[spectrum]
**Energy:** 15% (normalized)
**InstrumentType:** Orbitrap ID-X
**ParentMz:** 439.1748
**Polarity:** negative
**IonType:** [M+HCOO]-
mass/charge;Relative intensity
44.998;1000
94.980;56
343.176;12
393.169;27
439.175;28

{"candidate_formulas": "C19H27ClN4O3 (-1.4 ppm), C11H29Cl2FN8O2 (-2.2 ppm), C12H26N8O5S (+4.8 ppm); 52 CHNOPSFCl formulas within 5 ppm", "formula": "C19H27ClN4O3", "groups": "amide; methoxy; aniline nitrogen; urea; benzene ring; piperidine; pyrrolidine", "smiles": "C1CN(C(=O)NC2CCN(c3cc(Cl)ccc3OC)C2)CCC1CC(N)=O"}
